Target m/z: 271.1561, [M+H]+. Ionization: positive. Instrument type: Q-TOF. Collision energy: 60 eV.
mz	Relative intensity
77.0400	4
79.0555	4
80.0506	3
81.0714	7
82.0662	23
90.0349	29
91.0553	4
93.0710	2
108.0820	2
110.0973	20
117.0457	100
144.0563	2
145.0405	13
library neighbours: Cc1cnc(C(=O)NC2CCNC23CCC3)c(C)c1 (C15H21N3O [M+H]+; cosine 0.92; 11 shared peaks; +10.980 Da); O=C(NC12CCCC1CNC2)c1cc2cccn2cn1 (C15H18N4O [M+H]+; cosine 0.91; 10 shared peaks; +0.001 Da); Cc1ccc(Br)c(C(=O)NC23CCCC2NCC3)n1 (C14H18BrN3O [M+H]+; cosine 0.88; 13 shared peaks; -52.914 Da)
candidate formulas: C15H18N4O (+2.8 ppm), C7H22N6O3S (+5.2 ppm), C10H24FN2O3P (-7.5 ppm); 16 CHNOPSFCl formulas within 10 ppm
formula: C15H18N4O
precursor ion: C15H19N4O+
fragments: 145.0405 C8H5N2O+; 117.0457 C7H5N2+; 110.0973 C7H12N+; 90.0349 C6H4N+; 82.0662 C5H8N+; 81.0714 C6H9+; 79.0555 C6H7+; 77.0400 C6H5+
smiles: O=C(NC12CCCC1NCC2)c1cc2cccn2cn1
